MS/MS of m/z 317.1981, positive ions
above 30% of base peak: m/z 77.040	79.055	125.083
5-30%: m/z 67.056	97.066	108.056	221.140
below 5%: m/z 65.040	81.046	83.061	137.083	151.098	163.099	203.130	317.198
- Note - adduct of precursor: [M+H]+
- What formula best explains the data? C17H24N4O2
- Can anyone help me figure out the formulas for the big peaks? 125.083 C5H9N4+, 79.055 C6H7+, 77.040 C6H5+
- Which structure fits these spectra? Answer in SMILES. C1C2CCC(O2)C1Nc1nc(NC2CC3CCC2O3)ncc1C
- Instrument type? Bruker timsTOF Pro 2
- Collision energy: 60 eV
